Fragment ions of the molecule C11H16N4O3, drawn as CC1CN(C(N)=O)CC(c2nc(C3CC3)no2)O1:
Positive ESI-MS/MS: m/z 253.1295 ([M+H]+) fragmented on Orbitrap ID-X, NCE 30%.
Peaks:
**>30%** 109.0397
**5-30%** 41.0387, 58.0652, 70.0651, 84.0444, 98.0601, 100.0757, 126.0550, 165.1024, 178.0977, 180.0769, 208.1083, 236.1032
**<5%** 72.0808, 125.0710, 180.1134
